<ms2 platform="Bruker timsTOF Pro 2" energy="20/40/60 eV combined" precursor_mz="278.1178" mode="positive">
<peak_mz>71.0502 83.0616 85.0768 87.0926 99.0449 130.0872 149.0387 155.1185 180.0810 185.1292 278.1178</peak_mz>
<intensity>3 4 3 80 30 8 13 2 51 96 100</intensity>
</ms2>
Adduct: [M+H]+
Formula: C10H19N3O4S
Smiles: CNS(=O)(=O)N1CCN(C(=O)C2CCOC2)CC1
